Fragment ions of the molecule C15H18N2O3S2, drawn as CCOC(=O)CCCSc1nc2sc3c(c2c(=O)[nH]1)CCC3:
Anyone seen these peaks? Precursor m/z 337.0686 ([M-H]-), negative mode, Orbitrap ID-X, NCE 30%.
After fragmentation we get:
57.975(6.3) 155.017(7.4) 223.000(100.0) [C9H7N2OS2-] 231.059(2.6) 251.031(3.1) [C11H11N2OS2-] 291.026(9.5) [C13H11N2O2S2-] 337.068(18.3) [C15H17N2O3S2-]
